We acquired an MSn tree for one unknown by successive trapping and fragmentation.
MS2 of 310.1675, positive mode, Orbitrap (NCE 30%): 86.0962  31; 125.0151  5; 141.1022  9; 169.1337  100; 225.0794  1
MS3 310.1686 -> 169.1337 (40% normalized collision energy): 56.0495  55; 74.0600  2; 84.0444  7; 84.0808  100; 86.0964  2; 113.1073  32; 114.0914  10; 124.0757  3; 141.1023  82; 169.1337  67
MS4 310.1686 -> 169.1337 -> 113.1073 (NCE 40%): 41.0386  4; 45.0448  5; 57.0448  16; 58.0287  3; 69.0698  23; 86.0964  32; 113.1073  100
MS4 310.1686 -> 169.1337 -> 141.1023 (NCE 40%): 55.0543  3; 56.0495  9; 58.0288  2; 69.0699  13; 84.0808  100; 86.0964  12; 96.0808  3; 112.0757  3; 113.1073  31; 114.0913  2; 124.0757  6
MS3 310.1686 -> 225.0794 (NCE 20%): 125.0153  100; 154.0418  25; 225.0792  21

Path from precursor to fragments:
C16H25ClN3O+ -(C7H8ClN)-> C9H17N2O+ -(C3H4O)-> C6H13N2+
C16H25ClN3O+ -(C7H8ClN)-> C9H17N2O+ -(C2H4)-> C7H13N2O+
C16H25ClN3O+ -(C5H11N)-> C11H14ClN2O+
ADDUCT: [M+H]+
FORMULA: C16H24ClN3O
SMILES: NC(CCNCc1ccc(Cl)cc1)C(=O)N1CCCCC1
